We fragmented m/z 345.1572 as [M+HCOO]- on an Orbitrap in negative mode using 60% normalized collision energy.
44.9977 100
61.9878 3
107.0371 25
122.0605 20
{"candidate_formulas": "C9H20N10S (-1.0 ppm), C16H20N4O2 (+1.2 ppm), C11H23F3N4S (-1.8 ppm), C11H21ClN8 (+4.1 ppm), C15H25ClN2O2 (-4.9 ppm); 13 CHNOPSFCl formulas within 5 ppm", "formula": "C16H20N4O2", "smiles": "COc1cccc(NC(=O)NC2CCCc3nn(C)cc32)c1"}
